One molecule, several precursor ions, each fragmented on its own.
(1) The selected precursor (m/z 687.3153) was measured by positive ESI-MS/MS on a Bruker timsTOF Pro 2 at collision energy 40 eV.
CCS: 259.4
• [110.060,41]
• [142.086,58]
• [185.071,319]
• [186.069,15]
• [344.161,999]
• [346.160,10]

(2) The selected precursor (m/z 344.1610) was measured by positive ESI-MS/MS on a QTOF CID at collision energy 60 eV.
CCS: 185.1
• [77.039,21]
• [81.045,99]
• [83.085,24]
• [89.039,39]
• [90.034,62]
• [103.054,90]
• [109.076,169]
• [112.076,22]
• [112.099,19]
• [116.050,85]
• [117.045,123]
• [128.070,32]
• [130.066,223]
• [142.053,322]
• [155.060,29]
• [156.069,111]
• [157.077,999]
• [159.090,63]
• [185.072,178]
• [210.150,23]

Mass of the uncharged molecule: 343.1540 from 687.3153 as [2M+H]+, 343.1537 from 344.1610 as [M+H]+.
Give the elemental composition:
C18H21N3O4
Assign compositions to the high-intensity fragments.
from the [2M+H]+ precursor, 344.161 C18H22N3O4+; 185.071 C11H9N2O+; 142.086 C7H12NO2+; 110.060 C6H8NO+
Annotated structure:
COCC1(C(=O)O)CCN(C(=O)c2ccc3nc(C)c(C)nc3c2)C1
